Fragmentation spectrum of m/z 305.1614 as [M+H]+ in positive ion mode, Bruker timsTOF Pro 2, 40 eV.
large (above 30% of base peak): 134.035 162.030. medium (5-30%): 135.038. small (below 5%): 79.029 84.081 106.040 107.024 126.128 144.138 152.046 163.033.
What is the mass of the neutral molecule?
304.1535
Empirical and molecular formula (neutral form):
C15H20N4O3
Exercise: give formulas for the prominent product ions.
162.030 C7H4N3O2+; 134.035 C6H4N3O+
Proposed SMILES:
CCC1CN(C(=O)c2ccc3[nH]c(=O)[nH]c3n2)CC(CC)O1
Proper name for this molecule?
5-(2,6-diethylmorpholine-4-carbonyl)-1H,2H,3H-imidazo[4,5-b]pyridin-2-one
